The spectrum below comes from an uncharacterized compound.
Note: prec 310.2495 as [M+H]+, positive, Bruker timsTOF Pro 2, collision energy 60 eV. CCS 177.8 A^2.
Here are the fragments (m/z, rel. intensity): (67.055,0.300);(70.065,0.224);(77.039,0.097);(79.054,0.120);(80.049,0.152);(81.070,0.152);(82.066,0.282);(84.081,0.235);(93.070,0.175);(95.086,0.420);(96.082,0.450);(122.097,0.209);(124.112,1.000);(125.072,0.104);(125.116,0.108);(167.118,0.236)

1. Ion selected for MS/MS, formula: C17H32N3O2+
2. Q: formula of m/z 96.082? C6H10N+
3. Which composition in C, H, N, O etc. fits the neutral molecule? C17H31N3O2
4. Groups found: methoxy; tertiary amine; urea; piperidine
5. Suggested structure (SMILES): COCCC1(CNC(=O)NC2CCN(C3CC3)CC2)CCC1
6. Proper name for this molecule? 1-(1-cyclopropylpiperidin-4-yl)-3-{[1-(2-methoxyethyl)cyclobutyl]methyl}urea
